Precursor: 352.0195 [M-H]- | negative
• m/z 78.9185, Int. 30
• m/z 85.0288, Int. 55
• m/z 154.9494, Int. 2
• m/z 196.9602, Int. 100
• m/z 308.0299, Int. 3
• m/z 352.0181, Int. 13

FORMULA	C15H16BrNO4
DIAGNOSTIC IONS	78.9185 = bromide
SMILES	O1CCN(C(=O)C2(C(=O)O)CC2)CC1c1ccc(Br)cc1
INSTRUMENT	Bruker timsTOF Pro 2
COLLISION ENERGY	stepped 20/40/60 eV
CCS	174.0
